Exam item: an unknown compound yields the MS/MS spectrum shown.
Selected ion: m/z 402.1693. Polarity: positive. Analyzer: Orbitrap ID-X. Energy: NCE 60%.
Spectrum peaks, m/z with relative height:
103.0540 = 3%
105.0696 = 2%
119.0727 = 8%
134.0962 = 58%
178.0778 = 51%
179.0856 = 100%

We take [M+H]+, so the intact neutral weighs 402.1693 - 1.0073 = 401.1620 Da.
Got 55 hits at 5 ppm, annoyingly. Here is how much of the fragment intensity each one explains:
C20H24ClN5O2 +0.4 ppm, 100%
C19H24N5O3P +0.9 ppm, 100%
C25H23NO4 -1.7 ppm, 100%
Tied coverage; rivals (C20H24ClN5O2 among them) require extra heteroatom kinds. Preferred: C25H23NO4, -1.7 ppm, RDBE 15.
Product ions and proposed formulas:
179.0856 C14H11+, loss of C11H13NO4
178.0778 C14H10+, loss of C11H14NO4
134.0962 C9H12N+, loss of C16H12O4
119.0727 C8H9N+, loss of C17H15O4
Rough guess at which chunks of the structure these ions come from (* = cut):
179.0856 *CC1c2ccccc2-c2ccccc21
178.0778 *CC1c2ccccc2-c2ccccc21
134.0962 *C(Cc1ccccc1)N(*)C
Annotation: c1cccc2c1-c1ccccc1C2COC(=O)N(C)C(Cc1ccccc1)C(=O)O, C25H23NO4
Can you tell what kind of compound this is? Carboxylic acids and derivatives / Amino acids, peptides, and analogues
